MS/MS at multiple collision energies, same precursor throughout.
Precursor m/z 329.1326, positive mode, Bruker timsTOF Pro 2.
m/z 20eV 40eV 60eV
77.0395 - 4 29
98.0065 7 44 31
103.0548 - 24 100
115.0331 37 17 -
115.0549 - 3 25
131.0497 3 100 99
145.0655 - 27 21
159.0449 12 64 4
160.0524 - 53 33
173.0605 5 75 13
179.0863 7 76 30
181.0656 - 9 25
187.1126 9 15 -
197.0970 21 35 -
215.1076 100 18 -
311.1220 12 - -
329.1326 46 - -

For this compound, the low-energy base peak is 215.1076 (C14H15O2+) and the high-energy base peak is 103.0548 (C8H7+).
adduct: [M+H]+
fragments: 311.1220 C18H19N2OS+, 215.1076 C14H15O2+, 197.0970 C14H13O+, 187.1126 C13H15O+, 181.0656 C13H9O+, 179.0863 C14H11+, 173.0605 C11H9O2+, 160.0524 C10H8O2+
formula: C18H20N2O2S
smiles: CC1(C)CC2(CC2C(=O)NCc2nccs2)c2ccccc2O1
